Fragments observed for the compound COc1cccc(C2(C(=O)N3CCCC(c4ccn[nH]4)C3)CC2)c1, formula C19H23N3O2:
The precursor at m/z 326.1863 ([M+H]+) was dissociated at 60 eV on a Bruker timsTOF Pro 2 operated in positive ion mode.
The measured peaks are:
m/z 91.0546, Intensität 1000 / 104.0624, Intensität 170 / 107.0495, Intensität 215 / 115.0546, Intensität 589 / 117.0700, Intensität 188 / 131.0495, Intensität 262 / 132.0573, Intensität 286 / 147.0807, Intensität 122
Collision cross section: 175.1
